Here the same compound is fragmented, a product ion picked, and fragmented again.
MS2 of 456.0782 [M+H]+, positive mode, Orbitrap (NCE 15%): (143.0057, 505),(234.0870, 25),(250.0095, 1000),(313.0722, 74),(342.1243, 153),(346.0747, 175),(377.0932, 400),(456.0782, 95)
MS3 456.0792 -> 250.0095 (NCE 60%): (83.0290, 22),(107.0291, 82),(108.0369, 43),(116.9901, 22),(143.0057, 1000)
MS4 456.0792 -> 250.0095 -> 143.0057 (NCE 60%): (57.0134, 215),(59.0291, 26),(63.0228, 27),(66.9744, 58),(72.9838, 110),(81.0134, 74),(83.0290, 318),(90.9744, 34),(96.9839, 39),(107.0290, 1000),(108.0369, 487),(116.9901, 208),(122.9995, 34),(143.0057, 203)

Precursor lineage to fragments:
C19H20ClFN3O5S+ -(C10H10N2O3)-> C9H10ClFNO2S+ -(C2H5NO2S)-> C7H5ClF+
Formula	C19H19ClFN3O5S
Smiles	COc1ccc(OC)c(-c2noc(CN(Cc3c(F)cccc3Cl)S(C)(=O)=O)n2)c1
